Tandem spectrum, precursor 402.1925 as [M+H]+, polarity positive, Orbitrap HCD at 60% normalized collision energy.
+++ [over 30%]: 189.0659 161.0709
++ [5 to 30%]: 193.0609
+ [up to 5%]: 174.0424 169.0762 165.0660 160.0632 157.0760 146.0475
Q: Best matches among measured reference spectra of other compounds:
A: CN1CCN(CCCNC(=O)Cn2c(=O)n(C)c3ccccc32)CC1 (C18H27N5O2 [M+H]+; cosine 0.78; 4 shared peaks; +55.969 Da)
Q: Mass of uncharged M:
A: 401.1852
Q: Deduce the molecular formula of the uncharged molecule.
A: C23H23N5O2
Q: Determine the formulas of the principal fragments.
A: 189.0659 C10H9N2O2+; 169.0762 C11H9N2+; 161.0709 C9H9N2O+; 157.0760 C10H9N2+; 146.0475 C8H6N2O+
Q: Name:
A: 1,2-dimethyl-6-[4-(1,8-naphthyridin-2-yl)piperidine-1-carbonyl]-2,3-dihydro-1H-indazol-3-one
Q: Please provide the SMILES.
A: Cn1c(=O)c2ccc(C(=O)N3CCC(c4ccc5cccnc5n4)CC3)cc2n1C
